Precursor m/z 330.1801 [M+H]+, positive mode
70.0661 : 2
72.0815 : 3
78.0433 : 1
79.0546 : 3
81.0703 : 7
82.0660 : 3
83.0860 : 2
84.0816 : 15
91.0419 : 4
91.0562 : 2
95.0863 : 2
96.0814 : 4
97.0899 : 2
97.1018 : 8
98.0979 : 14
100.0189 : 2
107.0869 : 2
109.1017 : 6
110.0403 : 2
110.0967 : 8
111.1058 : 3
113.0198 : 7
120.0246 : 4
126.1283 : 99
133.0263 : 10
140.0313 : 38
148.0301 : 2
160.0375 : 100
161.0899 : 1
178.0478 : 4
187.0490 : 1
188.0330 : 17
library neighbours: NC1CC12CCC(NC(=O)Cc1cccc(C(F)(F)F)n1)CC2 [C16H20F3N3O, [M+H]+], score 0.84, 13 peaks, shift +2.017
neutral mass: 329.1715
formula: C16H22F3N3O
precursor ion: C16H23F3N3O+
smiles: Cc1ncc(C(F)(F)F)cc1C(=O)NC1CCNCC(C)(C)C1
instrument: Bruker timsTOF Pro 2
collision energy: 60 eV
